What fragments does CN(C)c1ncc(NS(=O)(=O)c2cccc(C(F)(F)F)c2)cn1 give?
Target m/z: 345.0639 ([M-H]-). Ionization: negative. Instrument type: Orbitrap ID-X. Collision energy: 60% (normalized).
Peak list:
strong (>30%): 137.0834 [C6H9N4-] 145.0272 [C7H4F3-] 208.9893 [C7H4F3O2S-] 266.0791
medium (5-30%): 122.0599 [C5H6N4-] 161.0222 184.0383 265.0713 281.1028
weak (<5%): 279.0872 329.0338 [C12H8F3N4O2S-] 345.0652 [C13H12F3N4O2S-]
